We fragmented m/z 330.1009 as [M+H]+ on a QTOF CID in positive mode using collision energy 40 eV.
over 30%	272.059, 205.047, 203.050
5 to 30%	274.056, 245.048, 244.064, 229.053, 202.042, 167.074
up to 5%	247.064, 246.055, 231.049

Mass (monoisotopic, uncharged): 329.0931
Top-ranked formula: C17H16ClN3O2
Title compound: 6-chloro-2-cyclopropyl-4-[3-(2-methoxyethyl)-1,2,4-oxadiazol-5-yl]quinoline
Assigned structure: COCCc1noc(-c2cc(C3CC3)nc3ccc(Cl)cc23)n1
